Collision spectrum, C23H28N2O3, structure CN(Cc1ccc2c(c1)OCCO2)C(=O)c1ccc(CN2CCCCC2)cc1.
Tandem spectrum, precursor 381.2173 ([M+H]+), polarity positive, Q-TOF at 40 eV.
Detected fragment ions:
  91.055[100%] C7H7+
  119.050[17%] C8H7O+
  149.061[9%] C9H9O2+
  176.072[6%] C10H10NO2+
  178.087[95%] C10H12NO2+
  200.084[7%]
  224.084[5%] C15H12O2+
  225.092[21%]
  237.092[6%] C16H13O2+
  239.108[23%]
  268.134[54%] C17H18NO2+
  296.129[12%] C18H18NO3+
